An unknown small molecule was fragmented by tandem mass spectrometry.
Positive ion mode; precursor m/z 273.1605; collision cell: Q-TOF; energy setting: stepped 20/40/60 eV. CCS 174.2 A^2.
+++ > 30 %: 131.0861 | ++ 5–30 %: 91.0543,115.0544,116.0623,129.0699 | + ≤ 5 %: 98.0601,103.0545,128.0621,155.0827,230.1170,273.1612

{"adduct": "[M+H]+", "formula": "C16H20N2O2", "groups": "amide, lactam, benzene ring", "smiles": "CN1CC(C(=O)NCc2ccc3c(c2)CCC3)CC1=O"}
